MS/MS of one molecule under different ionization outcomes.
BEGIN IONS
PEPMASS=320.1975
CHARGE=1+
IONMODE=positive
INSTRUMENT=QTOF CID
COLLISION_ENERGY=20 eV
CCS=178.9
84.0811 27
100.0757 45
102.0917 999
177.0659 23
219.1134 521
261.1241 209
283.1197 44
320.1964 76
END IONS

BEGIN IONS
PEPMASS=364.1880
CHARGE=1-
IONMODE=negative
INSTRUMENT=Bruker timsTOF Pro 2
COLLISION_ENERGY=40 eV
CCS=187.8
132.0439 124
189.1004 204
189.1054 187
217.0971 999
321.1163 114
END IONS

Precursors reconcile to 319.1902 from 320.1975 as [M+H]+, 319.1898 from 364.1880 as [M+HCOO]-.
Formula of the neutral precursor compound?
C17H25N3O3
MS2 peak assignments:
from the [M+HCOO]- precursor, 217.0971 C12H13N2O2-, 132.0439 C8H6NO-
Structure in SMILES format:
c1c(CNC(=O)N2CCOC(C)C2)cccc1C(=O)NC(C)C
